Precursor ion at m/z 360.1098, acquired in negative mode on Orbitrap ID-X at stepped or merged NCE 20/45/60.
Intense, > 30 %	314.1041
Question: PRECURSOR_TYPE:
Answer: [M+HCOO]-
Question: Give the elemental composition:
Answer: C18H13N5O
Question: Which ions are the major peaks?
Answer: 314.1041 C18H12N5O-
Question: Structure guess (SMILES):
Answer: c1ccc2c(c1)ncn2Cc1noc(-c2cccc3cc[nH]c23)n1
